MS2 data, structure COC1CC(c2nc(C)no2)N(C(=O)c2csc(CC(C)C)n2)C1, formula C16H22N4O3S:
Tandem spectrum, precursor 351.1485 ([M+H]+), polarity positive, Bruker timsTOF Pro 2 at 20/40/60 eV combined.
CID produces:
- 99.0268;42
- 140.0534;54
- 168.0486;999
- 186.0595;45
- 267.1171;465
- 351.1491;302
Ion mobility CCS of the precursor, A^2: 181.2
